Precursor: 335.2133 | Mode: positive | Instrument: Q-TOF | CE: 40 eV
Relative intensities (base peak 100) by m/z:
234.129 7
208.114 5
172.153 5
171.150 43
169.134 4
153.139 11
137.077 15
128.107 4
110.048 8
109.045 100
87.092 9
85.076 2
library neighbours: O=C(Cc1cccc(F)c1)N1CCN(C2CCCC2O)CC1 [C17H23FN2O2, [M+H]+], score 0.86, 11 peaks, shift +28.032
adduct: [M+H]+
candidate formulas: C19H27FN2O2 (+1.1 ppm), C17H32FO3P (-3.8 ppm), C14H27F5N2O (+5.0 ppm), C17H26F4N2 (+8.4 ppm); 19 CHNOPSFCl formulas within 10 ppm
formula: C19H27FN2O2
smiles: CC(Cc1cccc(F)c1)C(=O)N1CCN(C2CCCC2O)CC1
